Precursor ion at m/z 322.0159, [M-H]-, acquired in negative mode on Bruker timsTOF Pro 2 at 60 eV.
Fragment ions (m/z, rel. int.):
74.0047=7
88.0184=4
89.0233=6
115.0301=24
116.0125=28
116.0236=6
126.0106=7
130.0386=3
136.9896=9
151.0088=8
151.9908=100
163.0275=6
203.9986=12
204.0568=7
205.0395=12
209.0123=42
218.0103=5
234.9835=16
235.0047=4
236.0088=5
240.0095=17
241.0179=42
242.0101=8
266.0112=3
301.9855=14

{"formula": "C14H11Cl2N3O2", "smiles": "CNC(=O)c1cc(Cl)ccc1NC(=O)c1ccc(Cl)cn1", "name": "5-chloro-N-[4-chloro-2-(methylcarbamoyl)phenyl]pyridine-2-carboxamide"}
